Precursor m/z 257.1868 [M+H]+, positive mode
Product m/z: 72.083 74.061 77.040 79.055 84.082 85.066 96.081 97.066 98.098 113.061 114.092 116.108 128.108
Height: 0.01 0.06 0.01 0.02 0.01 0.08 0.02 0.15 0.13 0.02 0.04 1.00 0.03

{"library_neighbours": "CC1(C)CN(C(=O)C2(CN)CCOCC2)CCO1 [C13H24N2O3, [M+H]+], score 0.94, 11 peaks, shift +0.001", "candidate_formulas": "C13H24N2O3 (+3.2 ppm), C11H21FN6 (-6.4 ppm), C13H24F4 (-7.4 ppm)", "formula": "C13H24N2O3", "groups": "amide; primary amine; morpholine", "smiles": "CCC1CN(C(=O)C2(CN)CCOCC2)CCO1", "instrument": "Bruker timsTOF Pro 2", "collision_energy": "40 eV", "ccs": "162.2"}
